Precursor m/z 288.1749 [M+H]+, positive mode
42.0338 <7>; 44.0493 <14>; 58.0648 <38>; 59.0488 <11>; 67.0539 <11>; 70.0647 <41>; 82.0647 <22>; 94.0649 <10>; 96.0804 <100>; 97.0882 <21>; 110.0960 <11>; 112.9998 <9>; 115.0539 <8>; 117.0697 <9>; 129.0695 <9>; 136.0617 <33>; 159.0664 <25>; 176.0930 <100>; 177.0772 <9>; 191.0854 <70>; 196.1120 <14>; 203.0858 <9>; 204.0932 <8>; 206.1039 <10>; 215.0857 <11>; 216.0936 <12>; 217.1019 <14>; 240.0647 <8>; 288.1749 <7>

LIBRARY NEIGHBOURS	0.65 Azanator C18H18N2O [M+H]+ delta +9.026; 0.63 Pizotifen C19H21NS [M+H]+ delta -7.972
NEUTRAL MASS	287.1674
FORMULA	C21H21N
FRAGMENTS	196.1120 C14H14N+; 191.0854 C15H11+; 82.0647 C5H8N+; 70.0647 C4H8N+; 58.0648 C3H8N+
INSTRUMENT	Orbitrap ID-X
COLLISION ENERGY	45% (normalized)
